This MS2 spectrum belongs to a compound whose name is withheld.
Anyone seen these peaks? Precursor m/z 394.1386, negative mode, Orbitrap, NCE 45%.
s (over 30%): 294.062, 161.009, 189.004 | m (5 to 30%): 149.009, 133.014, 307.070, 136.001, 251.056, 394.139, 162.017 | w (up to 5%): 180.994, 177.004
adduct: [M-H]-
formula: C19H20F3N3O3
smiles: c1(C(=O)NC(CN2CCOCC2)c2ccccc2)cc(C(F)(F)F)c[nH]c1=O
